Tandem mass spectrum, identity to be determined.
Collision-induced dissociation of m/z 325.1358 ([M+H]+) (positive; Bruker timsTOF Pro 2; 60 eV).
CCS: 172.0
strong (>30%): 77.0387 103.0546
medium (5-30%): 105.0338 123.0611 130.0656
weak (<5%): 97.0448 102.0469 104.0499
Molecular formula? C19H17FN2O2. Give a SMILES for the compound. O=C(Cc1coc(-c2ccccc2)n1)NCCc1cccc(F)c1.
